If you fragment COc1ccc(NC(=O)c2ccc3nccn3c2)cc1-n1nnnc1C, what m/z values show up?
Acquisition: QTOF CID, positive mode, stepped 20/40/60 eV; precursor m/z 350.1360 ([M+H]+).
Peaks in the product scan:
| m/z | rel. int. | ion |
|---|---|---|
| 78.035 | 3 |  |
| 117.045 | 28 | C7H5N2+ |
| 118.053 | 67 | C7H6N2+ |
| 145.040 | 47 | C8H5N2O+ |
| 162.067 | 7 | C8H8N3O+ |
| 278.103 | 6 |  |
| 279.093 | 6 |  |
| 281.104 | 4 |  |
| 304.120 | 4 |  |
| 306.099 | 25 |  |
| 307.106 | 13 |  |
| 322.131 | 100 |  |
